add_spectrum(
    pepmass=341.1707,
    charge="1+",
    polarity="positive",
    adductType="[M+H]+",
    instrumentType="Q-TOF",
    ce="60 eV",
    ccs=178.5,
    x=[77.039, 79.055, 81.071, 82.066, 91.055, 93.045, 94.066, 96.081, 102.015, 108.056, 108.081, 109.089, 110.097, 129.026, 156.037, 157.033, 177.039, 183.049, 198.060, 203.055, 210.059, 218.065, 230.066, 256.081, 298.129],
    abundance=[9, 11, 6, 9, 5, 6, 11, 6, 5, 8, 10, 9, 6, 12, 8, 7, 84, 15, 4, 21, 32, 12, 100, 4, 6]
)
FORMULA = C15H19F3N6
SMILES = n1c(C)cc(N2CC3CCN(C)CC3C2)n2nc(C(F)(F)F)nc12
